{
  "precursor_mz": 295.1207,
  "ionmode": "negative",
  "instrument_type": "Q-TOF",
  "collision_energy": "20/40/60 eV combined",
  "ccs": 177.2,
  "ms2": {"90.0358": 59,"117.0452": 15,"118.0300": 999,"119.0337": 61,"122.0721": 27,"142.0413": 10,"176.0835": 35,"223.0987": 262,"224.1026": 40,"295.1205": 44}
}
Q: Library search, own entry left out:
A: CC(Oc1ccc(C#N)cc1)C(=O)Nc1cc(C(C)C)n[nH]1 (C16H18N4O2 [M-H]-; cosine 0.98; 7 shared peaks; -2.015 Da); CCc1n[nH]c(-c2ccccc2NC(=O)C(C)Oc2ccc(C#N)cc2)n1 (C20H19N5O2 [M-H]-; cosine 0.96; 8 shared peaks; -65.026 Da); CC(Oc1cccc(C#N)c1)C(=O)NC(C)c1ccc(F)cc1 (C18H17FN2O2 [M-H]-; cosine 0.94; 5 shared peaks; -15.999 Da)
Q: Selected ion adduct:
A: [M-H]-
Q: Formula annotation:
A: C16H16N4O2
Q: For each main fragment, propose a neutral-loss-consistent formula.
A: 223.0987 C13H11N4-, 176.0835 C9H10N3O-, 118.0300 C7H4NO-, 90.0358 C6H4N-
Q: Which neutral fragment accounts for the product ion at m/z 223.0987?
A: C3H4O2
Q: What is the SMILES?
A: CC(Oc1ccc(C#N)cc1)C(=O)Nc1cc(C2CC2)n[nH]1
